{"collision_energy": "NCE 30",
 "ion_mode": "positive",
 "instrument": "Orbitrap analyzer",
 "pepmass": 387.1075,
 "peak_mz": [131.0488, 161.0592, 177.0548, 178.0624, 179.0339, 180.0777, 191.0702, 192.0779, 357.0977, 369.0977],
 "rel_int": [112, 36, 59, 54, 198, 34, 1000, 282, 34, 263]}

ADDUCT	[M+H]+
FRAGMENTS	369.0977 C20H17O7+, 192.0779 C11H12O3+, 191.0702 C11H11O3+, 179.0339 C9H7O4+, 178.0624 C10H10O3+, 177.0548 C10H9O3+, 161.0592 C10H9O2+, 131.0488 C9H7O+
NEUTRAL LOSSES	H2O (water) to 369.0977
FORMULA	C20H18O8
GROUPS	phenol; alcohol; methoxy; benzene ring
SMILES	COc1cc(C2Oc3cc4oc(=O)ccc4cc3OC2CO)cc(OC)c1O
NAME	Moluccanin
